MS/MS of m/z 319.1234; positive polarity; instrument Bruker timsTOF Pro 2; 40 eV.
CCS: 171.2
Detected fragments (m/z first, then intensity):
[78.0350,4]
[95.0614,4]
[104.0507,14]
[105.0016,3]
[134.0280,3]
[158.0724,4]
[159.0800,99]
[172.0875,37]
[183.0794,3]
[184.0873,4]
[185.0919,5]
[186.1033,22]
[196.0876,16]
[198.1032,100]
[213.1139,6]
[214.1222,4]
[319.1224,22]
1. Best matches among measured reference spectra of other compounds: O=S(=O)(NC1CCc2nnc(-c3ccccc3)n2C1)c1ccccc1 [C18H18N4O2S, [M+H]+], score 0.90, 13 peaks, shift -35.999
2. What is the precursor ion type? [M+H]+
3. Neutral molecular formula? C15H18N4O2S
4. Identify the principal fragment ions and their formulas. 213.1139 C12H13N4+, 198.1032 C12H12N3+, 196.0876 C12H10N3+, 186.1033 C11H12N3+, 172.0875 C10H10N3+
5. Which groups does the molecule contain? sulfonamide, benzene ring
6. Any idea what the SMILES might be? O=S(=O)(NC1CCc2nnc(-c3ccccc3)n2C1)C1CC1
7. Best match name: N-{3-phenyl-5H,6H,7H,8H-[1,2,4]triazolo[4,3-a]pyridin-6-yl}cyclopropanesulfonamide
